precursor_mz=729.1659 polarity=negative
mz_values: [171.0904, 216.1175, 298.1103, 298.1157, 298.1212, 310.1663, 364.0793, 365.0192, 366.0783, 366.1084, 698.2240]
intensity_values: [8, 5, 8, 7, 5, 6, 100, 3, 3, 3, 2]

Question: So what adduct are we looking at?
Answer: [2M-H]-
Question: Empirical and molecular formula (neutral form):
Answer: C16H19N3O3S2
Question: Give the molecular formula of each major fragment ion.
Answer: 364.0793 C16H18N3O3S2-
Question: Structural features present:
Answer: amide; sulfonamide; benzene ring; thiazole
Question: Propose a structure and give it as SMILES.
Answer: CNC(=O)c1ccc(S(=O)(=O)NC2(c3nccs3)CCCC2)cc1
Question: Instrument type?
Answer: Bruker timsTOF Pro 2
Question: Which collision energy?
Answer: stepped 20/40/60 eV
Question: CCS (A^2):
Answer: 255.7
